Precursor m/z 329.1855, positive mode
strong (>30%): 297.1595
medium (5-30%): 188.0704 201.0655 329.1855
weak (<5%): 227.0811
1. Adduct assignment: [M+H]+
2. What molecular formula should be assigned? C19H24N2O3
3. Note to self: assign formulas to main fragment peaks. 297.1595 C18H21N2O2+, 201.0655 C11H9N2O2+, 188.0704 C11H10NO2+
4. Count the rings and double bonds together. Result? 9
5. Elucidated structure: COC(=O)c1cn(CC(=O)N2C(C)CCCC2C)c2ccccc12
6. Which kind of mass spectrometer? Orbitrap ID-X
7. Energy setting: 15% (normalized)
